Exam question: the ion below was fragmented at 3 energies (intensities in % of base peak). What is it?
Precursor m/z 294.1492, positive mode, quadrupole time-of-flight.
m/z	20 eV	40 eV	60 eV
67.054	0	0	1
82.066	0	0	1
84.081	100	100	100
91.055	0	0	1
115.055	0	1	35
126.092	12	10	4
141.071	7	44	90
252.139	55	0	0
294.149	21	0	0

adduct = [M+H-NH3]+
formula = C19H22N2O2
smiles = C(C(=O)N1CCCCC1CC(N)=O)c1cccc2ccccc12
